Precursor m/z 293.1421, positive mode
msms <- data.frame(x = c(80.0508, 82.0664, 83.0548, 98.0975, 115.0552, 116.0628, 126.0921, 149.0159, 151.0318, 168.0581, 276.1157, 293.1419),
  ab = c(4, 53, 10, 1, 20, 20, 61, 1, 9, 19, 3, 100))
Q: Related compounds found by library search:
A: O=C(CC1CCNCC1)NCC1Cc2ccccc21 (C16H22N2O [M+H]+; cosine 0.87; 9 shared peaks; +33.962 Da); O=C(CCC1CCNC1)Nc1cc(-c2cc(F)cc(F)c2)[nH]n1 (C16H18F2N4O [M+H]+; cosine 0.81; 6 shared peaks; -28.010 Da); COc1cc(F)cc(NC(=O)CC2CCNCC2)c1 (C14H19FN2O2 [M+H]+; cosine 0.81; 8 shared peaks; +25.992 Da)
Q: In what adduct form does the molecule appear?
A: [M+H]+
Q: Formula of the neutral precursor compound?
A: C16H21ClN2O
Q: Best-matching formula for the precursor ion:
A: C16H22ClN2O+
Q: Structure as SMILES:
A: O=C(CC1CCNCC1)NC1(c2ccc(Cl)cc2)CC1
Q: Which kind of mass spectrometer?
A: Bruker timsTOF Pro 2
Q: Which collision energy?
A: 20/40/60 eV combined
Q: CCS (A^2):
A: 171.4
